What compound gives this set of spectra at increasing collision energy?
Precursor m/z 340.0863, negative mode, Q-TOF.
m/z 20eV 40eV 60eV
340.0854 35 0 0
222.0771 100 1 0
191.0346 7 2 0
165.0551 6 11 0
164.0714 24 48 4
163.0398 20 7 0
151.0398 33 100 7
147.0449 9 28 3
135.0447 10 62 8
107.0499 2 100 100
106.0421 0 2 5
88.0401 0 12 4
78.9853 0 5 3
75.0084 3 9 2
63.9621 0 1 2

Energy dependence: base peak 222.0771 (C11H12NO4-) at low CE -> 107.0499 (C7H7O-) at high CE.
Question: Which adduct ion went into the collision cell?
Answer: [M-H]-
Question: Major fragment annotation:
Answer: 222.0771 C11H12NO4-, 165.0551 C9H9O3-, 164.0714 C9H10NO2-, 163.0398 C9H7O3-, 151.0398 C8H7O3-, 147.0449 C9H7O2-, 135.0447 C8H7O2-, 107.0499 C7H7O-
Question: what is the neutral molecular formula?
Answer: C15H19NO6S
Question: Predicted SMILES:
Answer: Cc1cccc(C(=O)OCC(=O)N(C)C2CCS(=O)(=O)C2)c1O
Question: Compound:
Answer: [(1,1-dioxo-1lambda6-thiolan-3-yl)(methyl)carbamoyl]methyl 2-hydroxy-3-methylbenzoate
